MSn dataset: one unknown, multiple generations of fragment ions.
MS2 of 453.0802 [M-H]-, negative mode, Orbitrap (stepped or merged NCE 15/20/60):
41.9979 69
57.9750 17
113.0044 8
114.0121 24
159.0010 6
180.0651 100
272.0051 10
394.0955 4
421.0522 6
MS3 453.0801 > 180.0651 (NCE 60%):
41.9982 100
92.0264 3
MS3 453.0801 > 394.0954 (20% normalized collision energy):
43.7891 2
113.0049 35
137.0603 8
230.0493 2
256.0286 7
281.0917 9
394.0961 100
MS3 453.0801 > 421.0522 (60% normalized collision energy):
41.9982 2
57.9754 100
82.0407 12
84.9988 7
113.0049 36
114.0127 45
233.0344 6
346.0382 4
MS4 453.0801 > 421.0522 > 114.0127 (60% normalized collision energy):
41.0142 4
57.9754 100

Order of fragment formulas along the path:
C20H17N6O3S2- -(CHNS)-> C19H16N5O3S-
C20H17N6O3S2- -(CH4O)-> C19H13N6O2S2-
{"formula": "C20H18N6O3S2", "smiles": "COc1cccc(OC)c1C(=O)NC(=S)Nc1cccc(-c2nn3c(C)nnc3s2)c1", "name": "2,6-dimethoxy-N-{[3-(3-methyl[1,2,4]triazolo[3,4-b][1,3,4]thiadiazol-6-yl)phenyl]carbamothioyl}benzamide"}
